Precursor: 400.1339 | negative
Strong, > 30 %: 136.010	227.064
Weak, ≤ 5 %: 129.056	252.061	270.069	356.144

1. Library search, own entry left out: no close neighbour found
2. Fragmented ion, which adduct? [M-H]-
3. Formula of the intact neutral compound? C20H23N3O4S
4. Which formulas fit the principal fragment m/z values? 227.064 C13H11N2S-; 136.010 C6H4N2S-
5. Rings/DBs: 11
6. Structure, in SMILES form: COCC(C)(CC(=O)O)NC(=O)c1cc2c(C)nn(Cc3ccccc3)c2s1
7. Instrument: Bruker timsTOF Pro 2
8. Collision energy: 40 eV
9. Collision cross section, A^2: 209.0
